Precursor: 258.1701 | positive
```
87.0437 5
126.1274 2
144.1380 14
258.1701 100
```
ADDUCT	[M+H]+
FORMULA	C13H23NO4
FRAGMENTS	144.1380 C8H18NO+, 87.0437 C4H7O2+
RDBE	3
SMILES	CCC1(CO)CCN(C(=O)C2COCCO2)CC1
INSTRUMENT	Orbitrap ID-X
COLLISION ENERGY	20% (normalized)
